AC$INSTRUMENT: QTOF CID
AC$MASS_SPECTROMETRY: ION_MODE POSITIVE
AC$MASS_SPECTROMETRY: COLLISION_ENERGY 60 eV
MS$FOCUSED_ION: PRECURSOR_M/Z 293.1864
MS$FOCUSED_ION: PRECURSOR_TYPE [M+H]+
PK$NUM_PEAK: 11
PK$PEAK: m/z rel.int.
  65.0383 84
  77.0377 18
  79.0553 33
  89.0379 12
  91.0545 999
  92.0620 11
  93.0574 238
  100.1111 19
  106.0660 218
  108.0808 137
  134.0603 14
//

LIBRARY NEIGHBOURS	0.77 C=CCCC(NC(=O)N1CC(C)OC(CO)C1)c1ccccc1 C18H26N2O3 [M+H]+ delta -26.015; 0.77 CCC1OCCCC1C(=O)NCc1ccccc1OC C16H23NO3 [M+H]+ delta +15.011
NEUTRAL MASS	292.1787
FORMULA	C16H24N2O3
FRAGMENTS	108.0808 C7H10N+, 106.0660 C7H8N+, 93.0574 C6H7N+, 91.0545 C7H7+, 79.0553 C6H7+, 65.0383 C5H5+
NAME	N-(1-methoxyhexan-2-yl)-N'-(2-methylphenyl)ethanediamide
SMILES	C(CC)CC(COC)NC(=O)C(=O)Nc1ccccc1C
